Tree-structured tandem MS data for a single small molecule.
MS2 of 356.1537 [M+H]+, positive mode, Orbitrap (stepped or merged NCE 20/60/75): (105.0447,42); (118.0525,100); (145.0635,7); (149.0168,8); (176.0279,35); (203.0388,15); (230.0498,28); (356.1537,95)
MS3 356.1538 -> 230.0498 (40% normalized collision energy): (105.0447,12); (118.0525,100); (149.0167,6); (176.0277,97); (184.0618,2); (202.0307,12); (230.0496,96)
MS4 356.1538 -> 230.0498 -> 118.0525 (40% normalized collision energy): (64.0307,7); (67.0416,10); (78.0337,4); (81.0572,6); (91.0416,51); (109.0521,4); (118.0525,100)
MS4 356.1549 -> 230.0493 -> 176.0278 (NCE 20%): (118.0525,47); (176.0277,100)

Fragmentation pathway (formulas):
C18H22N5OS+ -(C8H14O)-> C10H8N5S+ -(C2H2N2)-> C8H6N3S+
FORMULA	C18H21N5OS
SMILES	c1cncc(-c2cn3nc(N4CCOC5(CCCCC5)C4)sc3n2)c1
